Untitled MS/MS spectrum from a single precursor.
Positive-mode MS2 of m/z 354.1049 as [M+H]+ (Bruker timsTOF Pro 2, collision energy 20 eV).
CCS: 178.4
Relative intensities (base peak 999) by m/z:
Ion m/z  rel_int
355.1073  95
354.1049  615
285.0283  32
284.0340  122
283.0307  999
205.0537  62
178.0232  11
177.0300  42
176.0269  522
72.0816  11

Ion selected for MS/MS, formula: C16H21ClN3O2S+
Exercise: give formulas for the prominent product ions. 283.0307 C12H12ClN2O2S+, 205.0537 C11H10ClN2+, 176.0269 C10H7ClN+
Detected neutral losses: C4H9N (pyrrolidine) to 283.0307
Identify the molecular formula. C16H20ClN3O2S
SMILES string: c1cnc2c(CNCCS(=O)(=O)N3CCCC3)ccc(Cl)c2c1
